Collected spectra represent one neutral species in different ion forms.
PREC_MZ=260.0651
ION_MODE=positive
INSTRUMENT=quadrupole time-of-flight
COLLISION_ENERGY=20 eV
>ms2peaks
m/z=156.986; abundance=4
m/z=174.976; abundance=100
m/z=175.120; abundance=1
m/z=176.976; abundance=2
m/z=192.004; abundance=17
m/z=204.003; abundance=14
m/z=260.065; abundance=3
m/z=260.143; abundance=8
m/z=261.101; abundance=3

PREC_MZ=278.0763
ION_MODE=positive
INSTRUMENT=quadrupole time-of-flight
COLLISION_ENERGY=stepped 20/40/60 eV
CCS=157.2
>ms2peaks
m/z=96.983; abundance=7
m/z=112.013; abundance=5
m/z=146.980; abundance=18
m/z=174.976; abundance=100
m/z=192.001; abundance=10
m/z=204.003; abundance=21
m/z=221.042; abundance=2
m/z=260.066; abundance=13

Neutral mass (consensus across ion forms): 277.0684 from 260.0651 as [M+H-H2O]+; 277.0690 from 278.0763 as [M+H]+
Formula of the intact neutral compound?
C12H14ClF2NO2
Determine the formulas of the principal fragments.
from the [M+H-H2O]+ precursor, 204.003 C8H5ClF2NO+, 192.004 C7H5ClF2NO+, 174.976 C7H2ClF2O+, 156.986 C7H3ClFO+
SMILES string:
CCC(O)CCNC(=O)c1cc(F)c(Cl)cc1F
